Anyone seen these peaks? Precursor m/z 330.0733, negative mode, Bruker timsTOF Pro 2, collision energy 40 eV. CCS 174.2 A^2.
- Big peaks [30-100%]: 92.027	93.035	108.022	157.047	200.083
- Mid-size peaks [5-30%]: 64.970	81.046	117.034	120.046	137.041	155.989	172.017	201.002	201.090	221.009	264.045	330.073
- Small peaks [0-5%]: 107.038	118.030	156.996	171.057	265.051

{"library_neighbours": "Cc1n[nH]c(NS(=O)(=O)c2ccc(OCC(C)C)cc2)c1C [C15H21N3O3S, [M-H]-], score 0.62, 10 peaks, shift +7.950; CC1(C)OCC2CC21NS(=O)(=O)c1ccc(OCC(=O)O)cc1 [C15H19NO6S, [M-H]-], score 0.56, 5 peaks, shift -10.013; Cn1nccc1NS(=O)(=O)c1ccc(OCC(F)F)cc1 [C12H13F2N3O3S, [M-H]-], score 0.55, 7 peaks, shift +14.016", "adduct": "[M-H]-", "neutral_mass": "331.0802", "formula": "C13H15F2N3O3S", "rdbe": "7", "smiles": "Cn1nccc1CNS(=O)(=O)c1ccc(OCC(F)F)cc1", "name": "4-(2,2-difluoroethoxy)-N-[(1-methyl-1H-pyrazol-5-yl)methyl]benzene-1-sulfonamide"}
